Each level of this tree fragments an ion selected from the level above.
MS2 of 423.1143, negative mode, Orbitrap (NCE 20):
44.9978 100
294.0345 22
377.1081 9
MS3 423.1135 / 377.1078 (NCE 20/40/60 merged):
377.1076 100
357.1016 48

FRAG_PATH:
C18H17F6N2O3-, minus CH2O2 gives C17H15F6N2O-
Q: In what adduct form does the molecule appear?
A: [M+HCOO]-
Q: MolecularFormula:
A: C17H16F6N2O
Q: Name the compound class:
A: 4-quinolinemethanols
Q: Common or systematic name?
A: mefloquine
Q: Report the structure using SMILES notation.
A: FC(F)(F)c1cccc2c(C(O)C3CCCCN3)cc(C(F)(F)F)nc12
